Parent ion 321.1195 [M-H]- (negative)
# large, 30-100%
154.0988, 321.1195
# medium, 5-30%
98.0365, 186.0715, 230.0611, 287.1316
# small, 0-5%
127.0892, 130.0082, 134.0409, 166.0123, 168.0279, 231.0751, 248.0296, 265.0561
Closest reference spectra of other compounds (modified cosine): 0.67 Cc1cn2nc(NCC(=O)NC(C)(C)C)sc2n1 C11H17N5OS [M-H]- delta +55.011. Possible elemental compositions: C15H19FN4OS (+1.3 ppm), C19H24Cl2 (+3.9 ppm), C18H18N4S (+4.8 ppm); 48 CHNOPSFCl formulas within 10 ppm. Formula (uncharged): C15H19FN4OS. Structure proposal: CC(C)(C)NC(=O)CNc1nnc(Cc2ccc(F)cc2)s1. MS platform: Bruker timsTOF Pro 2. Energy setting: stepped 20/40/60 eV. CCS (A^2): 184.2.
